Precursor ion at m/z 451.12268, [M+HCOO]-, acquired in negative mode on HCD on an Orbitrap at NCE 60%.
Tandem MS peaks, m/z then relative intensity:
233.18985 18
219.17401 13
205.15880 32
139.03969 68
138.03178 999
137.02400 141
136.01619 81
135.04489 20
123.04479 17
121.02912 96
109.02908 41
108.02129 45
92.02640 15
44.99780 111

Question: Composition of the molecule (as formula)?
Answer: C20H22O9
Question: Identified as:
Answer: Nigracin
Question: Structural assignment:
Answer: C1(COC(=O)c2ccccc2)OC(Oc2ccc(O)cc2CO)C(O)C(O)C1O
